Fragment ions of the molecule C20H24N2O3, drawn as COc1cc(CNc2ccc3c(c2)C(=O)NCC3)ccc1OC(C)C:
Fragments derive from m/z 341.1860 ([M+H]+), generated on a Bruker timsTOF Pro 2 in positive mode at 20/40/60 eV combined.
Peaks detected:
94.0421, 12
118.0658, 2
120.0816, 16
122.0369, 20
132.0818, 2
137.0605, 100
163.0874, 35
175.0875, 53
179.1075, 4
299.1397, 33
CCS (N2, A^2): 183.9
